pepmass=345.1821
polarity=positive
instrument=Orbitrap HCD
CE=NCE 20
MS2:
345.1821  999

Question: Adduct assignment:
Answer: [M+H]+
Question: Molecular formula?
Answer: C20H20N6
